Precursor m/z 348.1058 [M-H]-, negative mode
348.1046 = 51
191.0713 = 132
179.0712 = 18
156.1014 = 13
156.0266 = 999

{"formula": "C18H17F2NO4", "fragments": "191.0713 C11H11O3-; 156.0266 C7H4F2NO-", "smiles": "COC(=O)C(CNC(=O)c1ccc(F)c(F)c1)Cc1ccc(O)cc1", "instrument": "Bruker timsTOF Pro 2", "collision_energy": "20 eV", "ccs": "178.4"}
